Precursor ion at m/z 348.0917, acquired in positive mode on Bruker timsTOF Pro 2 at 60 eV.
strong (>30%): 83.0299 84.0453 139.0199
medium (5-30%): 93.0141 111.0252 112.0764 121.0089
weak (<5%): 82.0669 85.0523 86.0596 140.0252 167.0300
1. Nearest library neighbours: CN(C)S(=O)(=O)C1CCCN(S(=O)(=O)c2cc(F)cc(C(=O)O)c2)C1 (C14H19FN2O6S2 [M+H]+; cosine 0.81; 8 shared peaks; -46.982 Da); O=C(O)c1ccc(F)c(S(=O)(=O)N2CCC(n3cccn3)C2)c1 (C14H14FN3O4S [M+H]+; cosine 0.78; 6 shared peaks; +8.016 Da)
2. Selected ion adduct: [M+H]+
3. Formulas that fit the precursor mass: C9H17Cl2F2N7O (+1.3 ppm), C14H18FNO6S (+1.5 ppm), C12H17F4NO4S (+8.6 ppm), C15H17N5OS2 (-8.7 ppm); 84 CHNOPSFCl formulas within 10 ppm
4. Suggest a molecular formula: C14H18FNO6S
5. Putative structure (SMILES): COCCC1COCCN1S(=O)(=O)c1ccc(C(=O)O)c(F)c1
